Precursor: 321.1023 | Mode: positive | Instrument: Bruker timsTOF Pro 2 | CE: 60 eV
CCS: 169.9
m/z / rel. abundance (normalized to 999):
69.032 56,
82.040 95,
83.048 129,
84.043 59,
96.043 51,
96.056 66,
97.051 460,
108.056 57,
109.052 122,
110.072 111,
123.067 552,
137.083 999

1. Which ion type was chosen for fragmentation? [M+H]+
2. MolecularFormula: C14H16N4O3S
3. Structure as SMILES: CC1CN(S(=O)(=O)c2ccc3c(c2)COC3)c2ncnn2C1
4. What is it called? 4-(1,3-dihydro-2-benzofuran-5-sulfonyl)-6-methyl-4H,5H,6H,7H-[1,2,4]triazolo[1,5-a]pyrimidine
